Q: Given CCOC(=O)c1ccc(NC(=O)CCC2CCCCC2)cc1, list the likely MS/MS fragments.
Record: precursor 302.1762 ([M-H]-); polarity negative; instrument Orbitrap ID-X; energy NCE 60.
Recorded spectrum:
strong (>30%): 92.050 [C6H6N-] 164.071 [C9H10NO2-] 135.032 [C7H5NO2-] 230.154 [C15H20NO-] 229.146 [C15H19NO-] 274.144 [C16H20NO3-] 136.040 [C7H6NO2-]
medium (5-30%): 91.042 [C6H5N-]
